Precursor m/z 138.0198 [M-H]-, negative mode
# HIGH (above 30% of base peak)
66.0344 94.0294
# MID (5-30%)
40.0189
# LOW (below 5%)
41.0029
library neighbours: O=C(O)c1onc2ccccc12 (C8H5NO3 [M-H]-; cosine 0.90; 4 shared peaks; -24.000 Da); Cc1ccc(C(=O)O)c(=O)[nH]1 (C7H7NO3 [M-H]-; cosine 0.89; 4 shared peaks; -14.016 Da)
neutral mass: 139.0269
formula: C6H5NO3
np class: Amino acids and Peptides / Small peptides
name: 3-HYDROXYPICOLINIC ACID
smiles: O=C(O)c1ncccc1O
reported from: Streptomyces virginiae, Aloe africana
instrument: Orbitrap ID-X
collision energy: 60% (normalized)
